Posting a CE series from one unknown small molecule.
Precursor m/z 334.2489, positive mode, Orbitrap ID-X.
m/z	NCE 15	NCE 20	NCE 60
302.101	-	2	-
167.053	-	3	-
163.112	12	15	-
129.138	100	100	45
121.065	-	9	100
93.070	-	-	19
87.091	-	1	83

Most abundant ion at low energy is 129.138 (C7H17N2+); at high energy it is 121.065 (C8H9O+).
1. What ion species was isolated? [M+H]+
2. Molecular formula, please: C19H31N3O2
3. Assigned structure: CC(C)Oc1ccc(C(C)NC(=O)N2CCN(C(C)C)CC2)cc1
